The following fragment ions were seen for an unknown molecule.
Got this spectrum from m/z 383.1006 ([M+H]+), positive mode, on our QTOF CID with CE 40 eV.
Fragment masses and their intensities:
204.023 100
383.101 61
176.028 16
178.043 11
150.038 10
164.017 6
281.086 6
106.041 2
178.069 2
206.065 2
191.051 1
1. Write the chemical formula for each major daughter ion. 204.023 C9H6N3OS+; 178.043 C8H8N3S+; 176.028 C8H6N3S+
2. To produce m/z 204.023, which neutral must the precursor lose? C10H13NS
3. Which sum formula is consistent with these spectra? C19H18N4OS2
4. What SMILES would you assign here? Cc1ccc2c(c1)SCCCN2C(=O)c1sc(-c2ncccn2)nc1C
